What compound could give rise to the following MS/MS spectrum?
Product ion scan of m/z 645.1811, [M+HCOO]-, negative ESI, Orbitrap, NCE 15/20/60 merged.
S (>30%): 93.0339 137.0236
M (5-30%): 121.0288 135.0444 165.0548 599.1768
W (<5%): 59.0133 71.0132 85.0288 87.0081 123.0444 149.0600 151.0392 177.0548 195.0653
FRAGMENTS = 165.0548 C9H9O3-; 137.0236 C7H5O3-; 135.0444 C8H7O2-; 121.0288 C7H5O2-; 93.0339 C6H5O-
FORMULA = C30H32O13
NP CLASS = Terpenoids / Monoterpenoids / Pinane monoterpenoids
SMILES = CC12CC3(O)OC(O1)C1(COC(=O)c4ccc(O)cc4)C3CC21OC1OC(COC(=O)c2ccccc2)C(O)C(O)C1O
NAME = Benzoyloxypaeoniflorin
